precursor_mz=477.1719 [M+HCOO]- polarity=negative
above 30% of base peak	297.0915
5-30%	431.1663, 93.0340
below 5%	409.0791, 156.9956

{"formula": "C22H28N2O5S", "fragments": "431.1663 C22H27N2O5S-, 297.0915 C13H17N2O4S-", "neutral_losses": "CH2O2 (formic acid from the adduct) to 431.1663", "groups": "methoxy; sulfonamide; carbamate; benzene ring; piperidine", "smiles": "COc1ccc(CCS(=O)(=O)NCC2CCN(C(=O)Oc3ccccc3)CC2)cc1", "instrument": "Orbitrap ID-X", "collision_energy": "20% (normalized)"}
